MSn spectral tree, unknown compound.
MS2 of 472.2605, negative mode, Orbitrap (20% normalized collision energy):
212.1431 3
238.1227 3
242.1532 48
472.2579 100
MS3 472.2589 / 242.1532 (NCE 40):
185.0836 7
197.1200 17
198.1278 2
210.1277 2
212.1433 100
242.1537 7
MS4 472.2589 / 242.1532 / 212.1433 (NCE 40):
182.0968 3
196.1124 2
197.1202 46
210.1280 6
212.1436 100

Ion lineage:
C29H34N3O3-, minus C13H14N2O2 gives C16H20NO-, minus CH2O gives C15H18N-
Adduct	[M-H]-
Formula	C29H35N3O3
Smiles	CCc1cccc2c3c([nH]c12)C(CC)(CC(=O)NCC1CC(=O)N(Cc2ccccc2)C1)OCC3
